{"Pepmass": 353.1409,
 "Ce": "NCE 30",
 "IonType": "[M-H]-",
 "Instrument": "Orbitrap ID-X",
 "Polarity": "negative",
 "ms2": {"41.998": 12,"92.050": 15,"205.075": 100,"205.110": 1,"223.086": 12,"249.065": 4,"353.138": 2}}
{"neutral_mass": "354.1481", "precursor_ion": "C22H17N4O-", "fragments": "41.998 CNO-", "diagnostic_ions": "41.998 = cyanate", "formula": "C22H18N4O", "rdbe": "16", "groups": "amide; benzene ring; pyridine", "smiles": "O=C(NCCc1ccncc1)c1cc(-c2ccccn2)nc2ccccc12"}
